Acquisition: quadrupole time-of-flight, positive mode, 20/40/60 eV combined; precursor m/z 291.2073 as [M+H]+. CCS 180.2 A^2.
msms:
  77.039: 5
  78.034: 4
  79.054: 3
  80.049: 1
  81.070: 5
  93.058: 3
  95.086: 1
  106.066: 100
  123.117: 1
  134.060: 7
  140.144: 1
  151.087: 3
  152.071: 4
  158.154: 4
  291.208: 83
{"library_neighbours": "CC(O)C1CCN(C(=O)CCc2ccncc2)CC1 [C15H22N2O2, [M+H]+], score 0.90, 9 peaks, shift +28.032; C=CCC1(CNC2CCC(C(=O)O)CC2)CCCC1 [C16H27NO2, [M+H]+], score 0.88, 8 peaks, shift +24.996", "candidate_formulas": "C10H26N8S (-0.3 ppm), C14H27FN2O3 (-1.9 ppm), C17H26N2O2 (+2.1 ppm), C10H23FN8O (+7.4 ppm), C14H30N2O2S (-9.6 ppm); 8 CHNOPSFCl formulas within 10 ppm", "formula": "C17H26N2O2", "precursor_ion": "C17H27N2O2+", "smiles": "O=C(CCc1ccncc1)NC(CO)CC1CCCCC1"}
